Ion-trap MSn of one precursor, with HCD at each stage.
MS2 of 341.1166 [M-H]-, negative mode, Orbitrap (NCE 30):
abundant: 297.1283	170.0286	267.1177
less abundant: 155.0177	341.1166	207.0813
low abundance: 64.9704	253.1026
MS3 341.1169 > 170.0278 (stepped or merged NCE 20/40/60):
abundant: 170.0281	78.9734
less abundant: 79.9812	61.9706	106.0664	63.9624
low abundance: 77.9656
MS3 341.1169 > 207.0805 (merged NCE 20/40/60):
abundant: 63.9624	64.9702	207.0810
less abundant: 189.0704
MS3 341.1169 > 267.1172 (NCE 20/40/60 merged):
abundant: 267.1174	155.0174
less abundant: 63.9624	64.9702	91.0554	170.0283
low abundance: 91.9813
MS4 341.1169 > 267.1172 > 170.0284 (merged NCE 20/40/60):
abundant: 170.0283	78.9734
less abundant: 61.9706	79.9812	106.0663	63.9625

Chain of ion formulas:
C15H21N2O5S- -(C8H13NO3)-> C7H8NO2S-
C15H21N2O5S- -(C8H6O2)-> C7H15N2O3S-
C15H21N2O5S- -(C2H2O3)-> C13H19N2O2S- -(C6H11N)-> C7H8NO2S-
Formula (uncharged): C15H22N2O5S
Any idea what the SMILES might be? Cc1cc(C(=O)O)ccc1S(=O)(=O)NCCN1CCCOCC1
